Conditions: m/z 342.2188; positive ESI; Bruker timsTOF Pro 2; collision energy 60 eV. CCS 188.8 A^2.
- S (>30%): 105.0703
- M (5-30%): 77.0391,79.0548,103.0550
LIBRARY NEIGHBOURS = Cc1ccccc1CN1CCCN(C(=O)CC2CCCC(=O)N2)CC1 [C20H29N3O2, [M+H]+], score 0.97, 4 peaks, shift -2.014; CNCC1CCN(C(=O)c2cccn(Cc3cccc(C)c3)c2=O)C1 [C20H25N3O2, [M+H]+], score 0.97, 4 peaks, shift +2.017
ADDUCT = [M+H]+
CANDIDATE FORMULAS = C13H27N9S (+1.5 ppm), C20H27N3O2 (+3.5 ppm), C14H32FN3O3S (-9.7 ppm); 28 CHNOPSFCl formulas within 10 ppm
FORMULA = C20H27N3O2
SMILES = Cc1ccccc1CN1CCC(NC(=O)c2cc(C(C)C)on2)CC1
